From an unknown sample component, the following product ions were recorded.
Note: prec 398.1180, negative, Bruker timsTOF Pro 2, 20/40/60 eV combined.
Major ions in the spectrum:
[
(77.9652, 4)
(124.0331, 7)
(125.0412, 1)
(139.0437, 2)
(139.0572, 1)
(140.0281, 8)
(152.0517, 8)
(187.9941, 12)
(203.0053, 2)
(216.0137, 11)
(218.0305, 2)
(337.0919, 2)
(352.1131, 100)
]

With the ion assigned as [M+HCOO]-, the free molecule has mass 398.1180 - 44.9982 = 353.1198.
Mass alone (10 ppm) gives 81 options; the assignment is C16H20FN3O3S, error -3.2 ppm, RDBE 8.
Reading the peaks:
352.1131 C16H19FN3O3S-, loss of formic acid from the adduct (CH2O2)
216.0137 C8H7FNO3S-, loss of C9H14N2O2
140.0281 C5H6N3S-, loss of C12H15FO5
77.9652 NO2S-, loss of C17H21FN2O3
The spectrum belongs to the C16H20FN3O3S compound C(NS(=O)(=O)c1ccc(OC)c(F)c1C)C1CCc2nccn2C1.
